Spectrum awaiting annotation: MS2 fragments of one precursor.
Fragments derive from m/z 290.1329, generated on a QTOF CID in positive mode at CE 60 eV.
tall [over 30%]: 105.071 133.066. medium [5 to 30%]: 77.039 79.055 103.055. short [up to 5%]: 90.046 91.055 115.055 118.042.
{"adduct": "[M+H]+", "neutral_mass": "289.1249", "fragments": "133.066 C9H9O+, 105.071 C8H9+, 103.055 C8H7+, 79.055 C6H7+, 77.039 C6H5+", "formula": "C15H19N3OS", "rdbe": "8", "smiles": "CC(C)Cc1nnc(NCc2ccc3c(c2)CCO3)s1"}
